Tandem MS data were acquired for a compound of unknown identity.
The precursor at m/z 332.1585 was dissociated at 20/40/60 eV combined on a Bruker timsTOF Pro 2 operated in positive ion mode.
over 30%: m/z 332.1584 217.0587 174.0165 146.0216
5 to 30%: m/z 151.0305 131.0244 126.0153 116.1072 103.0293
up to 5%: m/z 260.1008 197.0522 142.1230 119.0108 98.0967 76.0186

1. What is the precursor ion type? [M+H]+
2. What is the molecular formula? C15H20F3N3O2
3. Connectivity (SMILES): CC1(C)CN(CCNC(=O)c2cnccc2C(F)(F)F)CCO1
